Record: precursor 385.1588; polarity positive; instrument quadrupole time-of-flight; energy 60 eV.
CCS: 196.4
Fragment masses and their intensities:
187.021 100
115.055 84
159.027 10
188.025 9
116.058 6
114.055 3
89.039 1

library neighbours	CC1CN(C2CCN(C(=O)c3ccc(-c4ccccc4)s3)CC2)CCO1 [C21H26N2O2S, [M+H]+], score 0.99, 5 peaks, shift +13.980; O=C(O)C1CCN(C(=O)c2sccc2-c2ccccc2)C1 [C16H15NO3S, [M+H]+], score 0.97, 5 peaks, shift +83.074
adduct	[M+H]+
formula	C21H24N2O3S
precursor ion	C21H25N2O3S+
smiles	O=C(c1ccc(-c2ccccc2)s1)N1CCCC(C(=O)N2CCOCC2)C1
